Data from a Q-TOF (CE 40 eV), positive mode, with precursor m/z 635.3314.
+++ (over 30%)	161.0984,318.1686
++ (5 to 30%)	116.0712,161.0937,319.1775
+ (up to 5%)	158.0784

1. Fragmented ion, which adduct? [2M+H]+
2. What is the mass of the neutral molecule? 317.1627
3. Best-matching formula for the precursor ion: C36H47N2O8+
4. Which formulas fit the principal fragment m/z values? 318.1686 C18H24NO4+, 161.0984 C11H13O+, 116.0712 C5H10NO2+
5. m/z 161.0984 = C11H13O+
6. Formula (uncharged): C18H23NO4
7. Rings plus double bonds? 8
8. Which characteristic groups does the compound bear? carboxylic acid; amide; methoxy; benzene ring; pyrrolidine
9. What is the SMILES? COc1ccc2c(c1)CCCC2CC(=O)N1CCC(C(=O)O)C1
